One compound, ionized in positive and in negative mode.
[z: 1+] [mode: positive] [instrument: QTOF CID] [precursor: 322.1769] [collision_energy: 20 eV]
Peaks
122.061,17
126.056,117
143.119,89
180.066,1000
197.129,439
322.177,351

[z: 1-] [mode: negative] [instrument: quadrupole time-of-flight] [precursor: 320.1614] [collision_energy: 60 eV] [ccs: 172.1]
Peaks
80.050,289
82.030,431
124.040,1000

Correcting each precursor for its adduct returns 321.1696 from 322.1769 as [M+H]+; 321.1687 from 320.1614 as [M-H]-.
- Which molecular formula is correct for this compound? C16H23N3O4
- What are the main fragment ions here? from the [M-H]- precursor, 124.040 C6H6NO2-; 82.030 C4H4NO-; 80.050 C5H6N-
- Structure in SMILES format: Cc1cc(O)cc(=O)n1CCC(=O)N1CC2OCCN(C)C2C1
